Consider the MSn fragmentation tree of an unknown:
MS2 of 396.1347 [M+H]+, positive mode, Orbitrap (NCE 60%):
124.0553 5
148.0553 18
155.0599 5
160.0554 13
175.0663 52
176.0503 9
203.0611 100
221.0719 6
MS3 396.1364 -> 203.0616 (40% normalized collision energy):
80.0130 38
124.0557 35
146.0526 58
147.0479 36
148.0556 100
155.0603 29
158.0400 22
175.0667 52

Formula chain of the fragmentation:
C21H19FN3O4+ -(C10H11NO3)-> C11H8FN2O+
Which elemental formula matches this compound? C21H18FN3O4
Canonical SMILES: c1ccccc1CC(NC(=O)Cn1nc(-c2ccccc2F)ccc1=O)C(=O)O
